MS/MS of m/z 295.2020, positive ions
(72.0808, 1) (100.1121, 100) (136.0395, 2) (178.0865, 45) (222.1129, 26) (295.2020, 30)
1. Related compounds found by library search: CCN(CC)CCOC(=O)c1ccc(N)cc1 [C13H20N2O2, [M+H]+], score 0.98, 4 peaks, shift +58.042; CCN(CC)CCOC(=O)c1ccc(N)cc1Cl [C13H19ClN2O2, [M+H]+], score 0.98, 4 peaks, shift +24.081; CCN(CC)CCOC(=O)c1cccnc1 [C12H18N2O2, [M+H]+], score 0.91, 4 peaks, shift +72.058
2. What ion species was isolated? [M+H]+
3. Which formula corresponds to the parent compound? C16H26N2O3
4. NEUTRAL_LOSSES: C4H11N (diethylamine) to 222.1129
5. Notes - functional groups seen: ester; tertiary amine; aniline nitrogen; benzene ring
6. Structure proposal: N(CC)(CC)CCOC(=O)c1ccc(OCCC)c(N)c1
7. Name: proparacaine
8. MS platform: Orbitrap ID-X
9. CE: 20% (normalized)
